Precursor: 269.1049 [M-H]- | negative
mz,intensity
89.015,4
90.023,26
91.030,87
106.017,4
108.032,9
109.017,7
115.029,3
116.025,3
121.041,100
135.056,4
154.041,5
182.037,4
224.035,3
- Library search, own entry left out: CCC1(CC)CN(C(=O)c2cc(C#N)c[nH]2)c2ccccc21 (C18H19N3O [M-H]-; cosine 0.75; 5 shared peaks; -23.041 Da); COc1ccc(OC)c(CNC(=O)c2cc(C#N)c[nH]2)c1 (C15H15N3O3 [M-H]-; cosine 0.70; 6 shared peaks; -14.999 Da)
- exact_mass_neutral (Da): 270.1117
- Provide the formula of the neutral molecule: C14H14N4O2
- What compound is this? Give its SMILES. CCN(C(=O)c1cc(C#N)c[nH]1)c1ccc(OC)nc1
- Name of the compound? 4-cyano-N-ethyl-N-(6-methoxypyridin-3-yl)-1H-pyrrole-2-carboxamide
- MS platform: Bruker timsTOF Pro 2
- Collision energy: 60 eV
- CCS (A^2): 164.9
